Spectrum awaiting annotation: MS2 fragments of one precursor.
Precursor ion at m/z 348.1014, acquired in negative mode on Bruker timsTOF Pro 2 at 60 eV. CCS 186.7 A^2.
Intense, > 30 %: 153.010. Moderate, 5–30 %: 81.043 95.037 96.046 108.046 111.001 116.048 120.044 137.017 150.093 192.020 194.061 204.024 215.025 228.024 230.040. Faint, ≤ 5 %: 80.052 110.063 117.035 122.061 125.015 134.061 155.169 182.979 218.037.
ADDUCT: [M-H]-
FORMULA: C18H20ClNO4
NAME: 5-{[2-(3-chlorophenyl)-5,5-dimethylmorpholin-4-yl]methyl}furan-2-carboxylic acid
SMILES: c1ccc(Cl)cc1C1CN(Cc2ccc(C(=O)O)o2)C(C)(C)CO1
